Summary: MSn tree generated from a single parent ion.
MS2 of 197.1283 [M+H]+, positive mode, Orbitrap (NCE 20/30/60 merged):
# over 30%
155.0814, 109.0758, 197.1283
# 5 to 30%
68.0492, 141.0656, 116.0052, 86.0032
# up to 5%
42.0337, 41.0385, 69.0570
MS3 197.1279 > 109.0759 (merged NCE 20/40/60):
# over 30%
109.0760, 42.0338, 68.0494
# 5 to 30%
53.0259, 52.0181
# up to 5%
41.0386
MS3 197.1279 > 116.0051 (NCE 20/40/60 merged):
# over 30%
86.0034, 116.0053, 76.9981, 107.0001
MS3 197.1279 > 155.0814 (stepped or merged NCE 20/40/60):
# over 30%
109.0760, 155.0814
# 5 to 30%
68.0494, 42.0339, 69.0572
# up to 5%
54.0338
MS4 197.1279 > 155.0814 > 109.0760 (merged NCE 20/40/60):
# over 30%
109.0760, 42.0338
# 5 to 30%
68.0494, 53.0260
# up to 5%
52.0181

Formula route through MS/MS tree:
C10H17N2O2+ -(C4H8O2)-> C6H9N2+
C10H17N2O2+ -(C3H6)-> C7H11N2O2+ -(CH2O2)-> C6H9N2+
What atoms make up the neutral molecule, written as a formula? C10H16N2O2. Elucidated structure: Cc1nn(C(C)C)c(C)c1CC(=O)O.
